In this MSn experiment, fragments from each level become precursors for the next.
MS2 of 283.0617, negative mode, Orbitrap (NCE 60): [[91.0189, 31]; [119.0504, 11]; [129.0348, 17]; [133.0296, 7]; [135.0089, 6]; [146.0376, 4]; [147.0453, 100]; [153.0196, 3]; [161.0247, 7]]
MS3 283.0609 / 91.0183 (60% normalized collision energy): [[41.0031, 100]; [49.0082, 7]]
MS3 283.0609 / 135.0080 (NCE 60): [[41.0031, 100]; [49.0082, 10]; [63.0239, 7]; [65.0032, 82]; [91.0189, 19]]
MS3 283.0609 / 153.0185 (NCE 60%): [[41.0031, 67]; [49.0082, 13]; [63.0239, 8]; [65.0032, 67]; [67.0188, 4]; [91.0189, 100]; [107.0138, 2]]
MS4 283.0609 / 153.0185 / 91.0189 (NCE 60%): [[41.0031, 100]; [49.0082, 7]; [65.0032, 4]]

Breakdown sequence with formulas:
C16H11O5-, minus C10H8O4 gives C6H3O-
C16H11O5-, minus C9H8O2 gives C7H3O3-
Q: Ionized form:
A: [M-H]-
Q: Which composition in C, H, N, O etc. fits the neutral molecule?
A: C16H12O5
Q: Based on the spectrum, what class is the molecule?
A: Phenylpropanoids and polyketides / Homoisoflavonoids
Q: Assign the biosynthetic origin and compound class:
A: Shikimates and Phenylpropanoids; Flavonoids; Aurones
Q: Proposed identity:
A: Sappanone a
Q: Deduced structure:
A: O=C1C(=Cc2ccc(O)c(O)c2)COc2cc(O)ccc21
